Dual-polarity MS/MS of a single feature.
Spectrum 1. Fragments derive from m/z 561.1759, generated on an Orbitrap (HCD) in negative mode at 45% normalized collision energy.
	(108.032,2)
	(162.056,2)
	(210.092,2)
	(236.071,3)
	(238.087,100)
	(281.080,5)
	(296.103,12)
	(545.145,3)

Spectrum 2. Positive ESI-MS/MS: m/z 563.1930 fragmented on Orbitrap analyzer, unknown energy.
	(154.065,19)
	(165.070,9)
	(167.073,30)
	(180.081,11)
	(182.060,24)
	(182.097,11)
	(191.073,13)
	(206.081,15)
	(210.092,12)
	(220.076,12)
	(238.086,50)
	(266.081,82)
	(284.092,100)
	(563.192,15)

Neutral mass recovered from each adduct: 562.1832 from 561.1759 as [M-H]-, 562.1857 from 563.1930 as [M+H]+.
{"formula": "C32H26N4O6", "fragments": "from the [M-H]- precursor, 296.103 C16H14N3O3-; 238.087 C15H12NO2-", "smiles": "c1ccccc1-n1c2c(cc(C(=O)Nc3ccc(Oc4ccnc5cc(OC)c(OC)cc45)cn3)c1=O)C(=O)CCC2"}
